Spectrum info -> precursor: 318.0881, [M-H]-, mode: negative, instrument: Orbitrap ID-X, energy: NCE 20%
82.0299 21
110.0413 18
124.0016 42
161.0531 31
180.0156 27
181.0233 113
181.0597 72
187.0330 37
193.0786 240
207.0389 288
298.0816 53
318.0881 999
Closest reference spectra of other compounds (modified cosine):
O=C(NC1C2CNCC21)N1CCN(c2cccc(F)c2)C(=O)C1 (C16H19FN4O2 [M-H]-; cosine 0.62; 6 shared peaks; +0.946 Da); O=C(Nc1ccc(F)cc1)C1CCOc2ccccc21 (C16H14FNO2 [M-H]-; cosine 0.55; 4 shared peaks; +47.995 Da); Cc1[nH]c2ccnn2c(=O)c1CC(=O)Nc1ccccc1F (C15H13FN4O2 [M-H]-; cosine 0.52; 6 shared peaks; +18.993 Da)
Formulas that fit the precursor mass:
C10H23ClNO6P (+0.7 ppm), C10H15ClFN7O2 (-1.9 ppm), C9H19ClFN3O6 (+2.3 ppm), C13H13F4N3O2 (+3.1 ppm), C15H14FN3O4 (-4.6 ppm); 32 CHNOPSFCl formulas within 5 ppm
Formula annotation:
C13H13F4N3O2
How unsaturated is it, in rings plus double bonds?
7
Molecular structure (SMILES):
C(F)(F)(F)CNC(=O)CN1CCN(c2ccc(F)cc2)C1=O
